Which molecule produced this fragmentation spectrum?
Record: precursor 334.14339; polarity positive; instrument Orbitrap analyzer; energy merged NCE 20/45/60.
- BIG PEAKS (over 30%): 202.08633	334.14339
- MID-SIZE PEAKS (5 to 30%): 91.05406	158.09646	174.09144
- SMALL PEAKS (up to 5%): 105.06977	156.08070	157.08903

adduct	[M+H]+
precursor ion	C21H20NO3+
fragments	202.08633 C12H12NO2+, 174.09144 C11H12NO+, 158.09646 C11H12N+
formula	C21H19NO3
groups	ester; ketone; benzene ring; pyridine
smiles	Cc1ccc2nc(C)cc(C(=O)OC(C)C(=O)c3ccccc3)c2c1
